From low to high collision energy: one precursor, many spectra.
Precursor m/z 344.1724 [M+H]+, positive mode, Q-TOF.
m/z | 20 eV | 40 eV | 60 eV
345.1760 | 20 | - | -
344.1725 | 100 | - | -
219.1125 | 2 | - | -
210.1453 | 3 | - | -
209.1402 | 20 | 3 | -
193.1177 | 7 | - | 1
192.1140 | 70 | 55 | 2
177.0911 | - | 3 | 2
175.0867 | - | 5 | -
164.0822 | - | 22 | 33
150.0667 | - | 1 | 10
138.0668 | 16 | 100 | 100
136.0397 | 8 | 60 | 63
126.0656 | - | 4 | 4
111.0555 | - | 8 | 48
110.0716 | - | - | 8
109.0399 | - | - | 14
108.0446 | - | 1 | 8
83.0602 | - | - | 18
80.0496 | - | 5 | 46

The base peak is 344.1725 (C17H22N5O3+) when the collision energy is low and 138.0668 (C6H8N3O+) when it is high.
1. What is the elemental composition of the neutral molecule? C17H21N5O3
2. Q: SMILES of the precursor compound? n1ccn(C)c(=O)c1N1CCC(NC(=O)c2c(C)ccnc2O)CC1
